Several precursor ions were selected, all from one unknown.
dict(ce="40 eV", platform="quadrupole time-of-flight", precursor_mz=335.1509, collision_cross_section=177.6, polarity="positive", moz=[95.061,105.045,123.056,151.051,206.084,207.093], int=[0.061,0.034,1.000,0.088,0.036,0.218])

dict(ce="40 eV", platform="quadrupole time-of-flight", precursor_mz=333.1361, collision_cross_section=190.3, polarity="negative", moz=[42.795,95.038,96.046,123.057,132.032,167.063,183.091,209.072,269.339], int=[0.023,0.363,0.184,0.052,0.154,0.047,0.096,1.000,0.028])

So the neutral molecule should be 334.1436 from 335.1509 as [M+H]+; 334.1434 from 333.1361 as [M-H]-.
Q: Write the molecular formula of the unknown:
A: C19H18N4O2
Q: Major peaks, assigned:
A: from the [M+H]+ precursor, 207.093 C14H11N2+; 206.084 C14H10N2+; 151.051 C7H7N2O2+; 123.056 C6H7N2O+; 95.061 C5H7N2+
Q: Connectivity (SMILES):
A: Cc1ccc(=O)n(CC(=O)Nc2ccccc2Nc2ccccc2)n1
